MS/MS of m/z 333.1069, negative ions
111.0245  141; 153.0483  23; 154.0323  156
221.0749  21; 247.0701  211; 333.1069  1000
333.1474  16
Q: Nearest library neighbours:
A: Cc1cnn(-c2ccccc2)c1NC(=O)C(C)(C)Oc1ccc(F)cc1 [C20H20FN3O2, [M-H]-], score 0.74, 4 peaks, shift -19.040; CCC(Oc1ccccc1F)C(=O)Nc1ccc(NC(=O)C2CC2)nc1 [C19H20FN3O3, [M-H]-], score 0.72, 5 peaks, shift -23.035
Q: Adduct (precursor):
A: [M-H]-
Q: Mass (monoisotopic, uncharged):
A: 334.1151
Q: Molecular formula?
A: C17H19FN2O2S
Q: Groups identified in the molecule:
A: amide; benzene ring; thiazole; aryl fluoride
Q: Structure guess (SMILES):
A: CCC(Oc1ccc(F)cc1)C(=O)Nc1nc2c(s1)CCCC2
Q: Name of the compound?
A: 2-(4-fluorophenoxy)-N-(4,5,6,7-tetrahydro-1,3-benzothiazol-2-yl)butanamide
Q: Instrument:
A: Orbitrap ID-X
Q: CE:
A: NCE 20%
